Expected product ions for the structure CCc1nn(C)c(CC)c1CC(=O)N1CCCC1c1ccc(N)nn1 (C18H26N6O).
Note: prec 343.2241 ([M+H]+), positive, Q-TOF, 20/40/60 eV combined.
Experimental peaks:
strong (>30%): 343.2245 [C18H27N6O+] 165.1138 [C8H13N4+] 151.1236 [C9H15N2+] 148.0873 [C8H10N3+]
medium (5-30%): 133.0638 123.0919 [C7H11N2+] 96.0560 [C4H6N3+]
CCS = 184.5
